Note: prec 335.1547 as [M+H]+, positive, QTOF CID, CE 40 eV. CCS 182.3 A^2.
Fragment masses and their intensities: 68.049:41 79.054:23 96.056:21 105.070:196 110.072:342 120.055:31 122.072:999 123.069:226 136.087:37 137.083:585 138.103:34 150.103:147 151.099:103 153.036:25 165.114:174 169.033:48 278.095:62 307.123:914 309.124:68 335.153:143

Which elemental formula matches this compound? C16H22N4O2S
Which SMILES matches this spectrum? O=S(=O)(NCc1nnc(C2CCC2)n1C)c1cccc(CC)c1
